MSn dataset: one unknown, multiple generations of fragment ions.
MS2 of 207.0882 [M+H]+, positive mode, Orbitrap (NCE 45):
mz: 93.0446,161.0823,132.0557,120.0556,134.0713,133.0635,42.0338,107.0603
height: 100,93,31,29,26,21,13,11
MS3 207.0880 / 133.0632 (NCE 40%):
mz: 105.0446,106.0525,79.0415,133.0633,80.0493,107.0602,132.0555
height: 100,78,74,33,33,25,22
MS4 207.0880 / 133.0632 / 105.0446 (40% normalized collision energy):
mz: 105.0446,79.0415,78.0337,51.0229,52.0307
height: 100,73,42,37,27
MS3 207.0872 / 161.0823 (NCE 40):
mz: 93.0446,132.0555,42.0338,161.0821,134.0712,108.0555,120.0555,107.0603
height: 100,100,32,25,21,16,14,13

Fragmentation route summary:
C9H11N4O2+, minus CH2O2 gives C8H9N4+
Q: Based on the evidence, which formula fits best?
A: C9H10N4O2
Q: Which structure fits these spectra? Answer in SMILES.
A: c1c(-c2ccn(CC(=O)O)n2)cnn1C
